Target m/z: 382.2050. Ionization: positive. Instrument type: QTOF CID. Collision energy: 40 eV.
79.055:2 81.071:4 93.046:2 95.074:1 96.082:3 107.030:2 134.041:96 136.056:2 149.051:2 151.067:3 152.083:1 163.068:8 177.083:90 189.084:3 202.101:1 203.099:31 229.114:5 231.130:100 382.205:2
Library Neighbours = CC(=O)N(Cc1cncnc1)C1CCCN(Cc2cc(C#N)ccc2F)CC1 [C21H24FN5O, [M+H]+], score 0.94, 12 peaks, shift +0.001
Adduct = [M+H]+
Neutral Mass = 381.1965
Candidate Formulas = C21H24FN5O (+3.2 ppm), C19H34Cl2FNO (-6.4 ppm), C18H30F3NO2S (+7.3 ppm), C20H32ClN3S (-7.4 ppm), C13H23F4N9 (-9.3 ppm); 50 CHNOPSFCl formulas within 10 ppm
Formula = C21H24FN5O
Smiles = CC(=O)N(Cc1cncnc1)C1CCCN(Cc2ccc(F)cc2C#N)CC1
Name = N-{1-[(2-cyano-4-fluorophenyl)methyl]azepan-4-yl}-N-[(pyrimidin-5-yl)methyl]acetamide
